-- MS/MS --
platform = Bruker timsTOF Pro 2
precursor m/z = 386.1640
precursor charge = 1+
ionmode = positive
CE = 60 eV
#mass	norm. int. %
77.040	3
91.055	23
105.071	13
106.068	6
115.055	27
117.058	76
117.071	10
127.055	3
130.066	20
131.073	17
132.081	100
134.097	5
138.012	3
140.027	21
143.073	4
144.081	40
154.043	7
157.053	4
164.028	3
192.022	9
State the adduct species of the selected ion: [M+H]+
Anyone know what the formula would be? C21H24ClN3O2
Translate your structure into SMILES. O=C1C(Nc2ccccc2CN2CCOCC2)CCN1c1ccc(Cl)cc1
Exam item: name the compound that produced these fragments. 1-(4-chlorophenyl)-3-({2-[(morpholin-4-yl)methyl]phenyl}amino)pyrrolidin-2-one
